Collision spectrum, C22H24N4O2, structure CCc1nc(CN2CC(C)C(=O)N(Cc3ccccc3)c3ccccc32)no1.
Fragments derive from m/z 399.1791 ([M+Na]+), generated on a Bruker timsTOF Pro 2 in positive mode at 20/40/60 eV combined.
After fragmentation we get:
91.055 600 C7H7+
105.070 25
119.062 60
132.069 23
187.087 21 C11H11N2O+
207.093 26 C14H11N2+
208.100 30 C14H12N2+
223.124 999 C15H15N2+
279.149 552 C18H19N2O+
343.154 58 C19H20N4NaO+
399.179 752 C22H24N4NaO2+
